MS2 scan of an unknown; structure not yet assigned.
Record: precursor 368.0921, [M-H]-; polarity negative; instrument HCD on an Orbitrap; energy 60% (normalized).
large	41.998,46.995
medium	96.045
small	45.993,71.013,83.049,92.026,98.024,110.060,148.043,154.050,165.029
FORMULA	C15H19N3O6S
GROUPS	carboxylic acid; amide; nitro; thioether; benzene ring
SMILES	C(=O)(NCCC(=O)NC(CCSC)C(=O)O)c1ccc([N+](=O)[O-])cc1
